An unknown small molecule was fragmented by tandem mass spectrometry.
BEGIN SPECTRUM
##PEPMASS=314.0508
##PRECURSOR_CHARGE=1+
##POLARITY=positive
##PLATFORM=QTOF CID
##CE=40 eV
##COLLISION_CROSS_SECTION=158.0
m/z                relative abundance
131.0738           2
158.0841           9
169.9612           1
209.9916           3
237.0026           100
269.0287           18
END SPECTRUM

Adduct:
[M+H]+
Neutral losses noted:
CH3NO (formamide (or NH3 + CO)) to 269.0287
What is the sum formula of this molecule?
C12H16BrN3O2
Proposed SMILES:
COC1CC(C(N)=O)N(c2ccc(Br)c(C)n2)C1
